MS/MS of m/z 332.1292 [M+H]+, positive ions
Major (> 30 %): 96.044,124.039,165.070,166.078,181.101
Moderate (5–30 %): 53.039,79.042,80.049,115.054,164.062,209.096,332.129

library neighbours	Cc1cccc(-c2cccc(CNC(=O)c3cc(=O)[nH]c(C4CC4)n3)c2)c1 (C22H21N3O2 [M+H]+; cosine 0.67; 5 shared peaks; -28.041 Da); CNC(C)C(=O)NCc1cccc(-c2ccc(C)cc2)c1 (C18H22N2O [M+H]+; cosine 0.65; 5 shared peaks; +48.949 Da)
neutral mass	331.1208
formula	C21H17NO3
fragments	181.101 C14H13+; 166.078 C13H10+; 165.070 C13H9+; 124.039 C6H6NO2+; 96.044 C5H6NO+
smiles	c1cc(C(=O)OC(C(=O)c2ccc(C)cc2)c2ccccc2)ccn1
instrument	Orbitrap ID-X, MSn scans merged into one pseudo-MS2
collision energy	merged NCE 20/30/40/60
